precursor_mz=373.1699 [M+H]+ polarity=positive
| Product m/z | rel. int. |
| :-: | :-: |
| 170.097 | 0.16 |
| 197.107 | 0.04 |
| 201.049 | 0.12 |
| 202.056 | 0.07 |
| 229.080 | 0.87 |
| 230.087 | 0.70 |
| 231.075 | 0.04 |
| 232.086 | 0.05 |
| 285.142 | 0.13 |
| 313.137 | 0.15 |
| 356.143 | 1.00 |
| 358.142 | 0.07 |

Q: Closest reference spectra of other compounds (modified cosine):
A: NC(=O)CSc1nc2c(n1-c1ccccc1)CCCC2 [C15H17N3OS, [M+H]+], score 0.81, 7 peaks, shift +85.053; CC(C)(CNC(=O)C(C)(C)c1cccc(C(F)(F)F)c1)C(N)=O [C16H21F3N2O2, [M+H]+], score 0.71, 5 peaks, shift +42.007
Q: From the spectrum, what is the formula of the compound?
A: C19H24N4O2S
Q: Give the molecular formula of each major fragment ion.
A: 356.143 C19H22N3O2S+; 230.087 C13H14N2S+; 229.080 C13H13N2S+
Q: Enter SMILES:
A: S(c1nc2c(n1-c1ccccc1)CCCC2)C(C(=O)NC(N)=O)C(C)C
Q: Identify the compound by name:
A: {3-methyl-2-[(1-phenyl-4,5,6,7-tetrahydro-1H-1,3-benzodiazol-2-yl)sulfanyl]butanoyl}urea
Q: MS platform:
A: Bruker timsTOF Pro 2
Q: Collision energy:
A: stepped 20/40/60 eV
Q: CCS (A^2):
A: 189.8
